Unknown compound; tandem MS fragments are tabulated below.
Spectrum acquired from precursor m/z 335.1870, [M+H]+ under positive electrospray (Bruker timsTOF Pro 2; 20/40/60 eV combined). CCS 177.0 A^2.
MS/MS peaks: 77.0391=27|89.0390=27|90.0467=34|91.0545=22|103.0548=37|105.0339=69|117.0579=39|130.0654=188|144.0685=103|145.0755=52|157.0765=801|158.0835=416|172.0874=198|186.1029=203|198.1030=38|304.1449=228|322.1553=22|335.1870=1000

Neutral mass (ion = [M+H]+): 335.1870 - 1.0073 = 334.1797 Da.
Accurate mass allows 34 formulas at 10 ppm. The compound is C20H22N4O (+1.1 ppm, 12 rings plus double bonds).
Assign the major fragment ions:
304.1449 C19H18N3O+, loss of methylamine (CH5N)
186.1029 C11H12N3+, loss of C9H11NO
172.0874 C10H10N3+, loss of C10H13NO
158.0835 C10H10N2+, loss of C10H13N2O
157.0765 C10H9N2+, loss of C10H14N2O
144.0685 C9H8N2+, loss of C11H15N2O
130.0654 C9H8N+, loss of C11H15N3O
These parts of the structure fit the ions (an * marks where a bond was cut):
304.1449 *C(=O)c1ccc(CN(C)Cc2ccc(-n3ccnc3)cc2)cc1
186.1029 *N(C)Cc1ccc(-n2ccnc2)cc1
172.0874 *N(*)Cc1ccc(-n2ccnc2)cc1
158.0835 *Cc1ccc(-n2ccnc2)cc1
Output: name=4-[({[4-(1H-imidazol-1-yl)phenyl]methyl}(methyl)amino)methyl]-N-methylbenzamide; formula=C20H22N4O; smiles=CNC(=O)c1ccc(CN(C)Cc2ccc(-n3ccnc3)cc2)cc1
